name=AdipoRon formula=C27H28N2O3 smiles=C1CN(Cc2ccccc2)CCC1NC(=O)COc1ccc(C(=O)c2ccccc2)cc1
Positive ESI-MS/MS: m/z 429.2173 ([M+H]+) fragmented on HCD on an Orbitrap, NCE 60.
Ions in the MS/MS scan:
65.038 : 3 = C5H5+
82.065 : 7 = C5H8N+
91.054 : 100 = C7H7+
105.033 : 2 = C7H5O+
174.128 : 5 = C12H16N+
